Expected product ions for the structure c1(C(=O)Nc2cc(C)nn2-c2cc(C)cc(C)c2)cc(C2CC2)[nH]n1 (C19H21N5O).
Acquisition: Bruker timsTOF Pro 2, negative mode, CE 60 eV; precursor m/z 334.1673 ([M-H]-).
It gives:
+++ (over 30%) | 107.062 [C6H7N2-]
++ (5 to 30%) | 65.015 [C3HN2-], 66.036 [C4H4N-]
+ (up to 5%) | 106.052 [C6H6N2-], 133.039, 144.083
